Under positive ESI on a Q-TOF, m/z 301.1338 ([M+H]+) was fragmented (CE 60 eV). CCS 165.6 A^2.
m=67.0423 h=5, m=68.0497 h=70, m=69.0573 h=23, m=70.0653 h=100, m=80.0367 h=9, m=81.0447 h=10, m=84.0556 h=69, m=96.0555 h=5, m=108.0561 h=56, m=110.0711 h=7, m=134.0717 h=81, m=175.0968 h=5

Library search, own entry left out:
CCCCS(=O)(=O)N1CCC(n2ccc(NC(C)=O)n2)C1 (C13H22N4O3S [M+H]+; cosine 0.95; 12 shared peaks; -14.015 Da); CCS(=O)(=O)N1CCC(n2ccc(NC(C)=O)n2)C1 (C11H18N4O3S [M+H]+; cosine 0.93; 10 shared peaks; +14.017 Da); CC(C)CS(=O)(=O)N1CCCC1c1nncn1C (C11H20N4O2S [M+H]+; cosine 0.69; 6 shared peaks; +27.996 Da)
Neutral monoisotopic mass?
300.1256
Formulas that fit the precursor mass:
C10H25N2O4PS (-2.5 ppm), C12H20N4O3S (+3.0 ppm), C10H22F2N4S2 (+3.8 ppm), C14H18F2N2O3 (-6.7 ppm), C11H24O7S (+7.5 ppm); 37 CHNOPSFCl formulas within 10 ppm
Anyone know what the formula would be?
C12H20N4O3S
Molecular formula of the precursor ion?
C12H21N4O3S+
Annotated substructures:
amide, sulfonamide, pyrrolidine, pyrazole
Write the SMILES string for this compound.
C(C)(=O)Nc1ccn(C2CCN(S(=O)(=O)CCC)C2)n1
